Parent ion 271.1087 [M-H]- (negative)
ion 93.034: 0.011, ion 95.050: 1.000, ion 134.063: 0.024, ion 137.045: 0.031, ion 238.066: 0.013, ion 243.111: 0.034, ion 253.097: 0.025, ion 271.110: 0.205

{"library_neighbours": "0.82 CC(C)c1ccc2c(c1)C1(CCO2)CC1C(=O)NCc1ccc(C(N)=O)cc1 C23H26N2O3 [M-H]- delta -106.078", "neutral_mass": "272.1161", "formula": "C15H16N2O3", "fragments": "95.050 C6H7O-", "smiles": "c1c(CNC(=O)CCc2ccco2)cccc1C(N)=O", "instrument": "Bruker timsTOF Pro 2", "collision_energy": "stepped 20/40/60 eV", "ccs": "164.6"}
